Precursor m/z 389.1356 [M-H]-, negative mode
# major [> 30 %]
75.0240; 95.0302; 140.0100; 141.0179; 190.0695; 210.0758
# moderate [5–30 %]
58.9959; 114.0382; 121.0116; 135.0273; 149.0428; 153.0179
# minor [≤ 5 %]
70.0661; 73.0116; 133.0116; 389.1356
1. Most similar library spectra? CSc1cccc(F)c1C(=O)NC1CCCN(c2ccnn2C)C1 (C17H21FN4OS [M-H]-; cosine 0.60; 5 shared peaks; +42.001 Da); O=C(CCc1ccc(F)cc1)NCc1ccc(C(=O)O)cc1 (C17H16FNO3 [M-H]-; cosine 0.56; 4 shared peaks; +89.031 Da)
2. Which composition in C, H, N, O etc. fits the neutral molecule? C20H23FN2O3S
3. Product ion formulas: 210.0758 C11H13FNS-; 140.0100 C7H5FS-; 95.0302 C6H4F-
4. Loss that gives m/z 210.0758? C9H9NO3
5. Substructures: methoxy; urea; thioether; benzene ring; aryl fluoride
6. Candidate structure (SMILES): COc1ccc(NC(=O)N2CCSC(c3ccccc3F)CC2)cc1OC
7. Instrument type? Orbitrap ID-X, MSn scans merged into one pseudo-MS2
8. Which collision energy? stepped or merged NCE 15/20/40/60
